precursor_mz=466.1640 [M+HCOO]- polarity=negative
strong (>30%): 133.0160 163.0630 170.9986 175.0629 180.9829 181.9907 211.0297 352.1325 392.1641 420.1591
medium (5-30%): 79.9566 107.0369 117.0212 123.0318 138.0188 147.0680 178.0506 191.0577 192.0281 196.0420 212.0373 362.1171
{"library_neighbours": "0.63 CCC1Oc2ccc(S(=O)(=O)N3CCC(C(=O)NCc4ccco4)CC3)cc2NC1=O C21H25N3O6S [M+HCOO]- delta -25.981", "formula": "C20H27N3O5S", "smiles": "C1(CC)Oc2ccc(S(=O)(=O)N3CCC(C(=O)N4CCCC4)CC3)cc2NC1=O", "name": "2-ETHYL-6-{[4-(PYRROLIDINE-1-CARBONYL)PIPERIDIN-1-YL]SULFONYL}-3,4-DIHYDRO-2H-1,4-BENZOXAZIN-3-ONE", "instrument": "Orbitrap ID-X", "collision_energy": "NCE 60"}
